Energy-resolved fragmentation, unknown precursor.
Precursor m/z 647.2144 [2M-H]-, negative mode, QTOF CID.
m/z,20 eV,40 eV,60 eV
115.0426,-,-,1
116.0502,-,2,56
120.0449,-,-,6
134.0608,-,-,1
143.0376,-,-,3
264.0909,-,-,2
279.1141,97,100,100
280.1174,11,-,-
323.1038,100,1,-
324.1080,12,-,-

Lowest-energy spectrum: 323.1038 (C18H15N2O4-) on top. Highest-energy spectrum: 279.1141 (C17H15N2O2-) on top.
{"fragments": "323.1038 C18H15N2O4-; 279.1141 C17H15N2O2-; 116.0502 C8H6N-", "formula": "C18H16N2O4", "name": "2-[(1H-indol-2-yl)formamido]-2-(4-methoxyphenyl)acetic acid", "smiles": "COc1ccc(C(NC(=O)c2cc3ccccc3[nH]2)C(=O)O)cc1"}
